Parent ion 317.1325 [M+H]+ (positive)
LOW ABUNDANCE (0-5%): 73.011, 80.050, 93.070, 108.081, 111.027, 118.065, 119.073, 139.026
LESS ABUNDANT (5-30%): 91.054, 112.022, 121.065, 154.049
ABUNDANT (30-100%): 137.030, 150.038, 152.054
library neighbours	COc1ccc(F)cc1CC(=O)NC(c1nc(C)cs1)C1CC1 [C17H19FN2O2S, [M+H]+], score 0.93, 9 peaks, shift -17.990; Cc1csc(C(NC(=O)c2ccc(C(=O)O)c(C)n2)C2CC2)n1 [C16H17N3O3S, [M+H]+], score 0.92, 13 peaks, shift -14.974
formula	C17H20N2O2S
smiles	COc1ccccc1CC(=O)NC(c1nc(C)cs1)C1CC1
name	N-[cyclopropyl(4-methyl-1,3-thiazol-2-yl)methyl]-2-(2-methoxyphenyl)acetamide
instrument	Bruker timsTOF Pro 2
collision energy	40 eV
ccs	170.7
